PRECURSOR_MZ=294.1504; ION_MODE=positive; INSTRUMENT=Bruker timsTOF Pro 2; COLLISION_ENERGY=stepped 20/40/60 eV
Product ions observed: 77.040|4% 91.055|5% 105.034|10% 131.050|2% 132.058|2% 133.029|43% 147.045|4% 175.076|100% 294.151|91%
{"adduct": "[M+H]+", "neutral_mass": "293.1427", "precursor_ion": "C16H21FNO3+", "fragments": "91.055 C4H8FO+, 77.040 C3H6FO+", "formula": "C16H20FNO3", "rdbe": "7", "groups": "amide; alcohol; benzene ring; pyrrolidine", "smiles": "CC1(C)COc2c(C(=O)N3CCC(F)(CO)C3)cccc21", "name": "[1-(3,3-dimethyl-2,3-dihydro-1-benzofuran-7-carbonyl)-3-fluoropyrrolidin-3-yl]methanol"}
